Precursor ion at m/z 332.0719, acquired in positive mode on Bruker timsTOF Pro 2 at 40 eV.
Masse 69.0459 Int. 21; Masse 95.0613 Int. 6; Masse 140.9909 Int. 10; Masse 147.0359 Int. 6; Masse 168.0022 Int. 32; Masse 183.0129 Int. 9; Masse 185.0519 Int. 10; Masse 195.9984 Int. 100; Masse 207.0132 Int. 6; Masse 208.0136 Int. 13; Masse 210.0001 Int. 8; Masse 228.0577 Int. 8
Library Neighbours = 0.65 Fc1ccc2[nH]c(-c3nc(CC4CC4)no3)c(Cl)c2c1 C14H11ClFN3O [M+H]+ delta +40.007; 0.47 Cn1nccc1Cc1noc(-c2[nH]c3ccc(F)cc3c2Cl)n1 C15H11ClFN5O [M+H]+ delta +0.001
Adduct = [M+H]+
Formula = C15H11ClFN5O
Smiles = CC(c1noc(-c2[nH]c3ccc(F)cc3c2Cl)n1)n1ccnc1
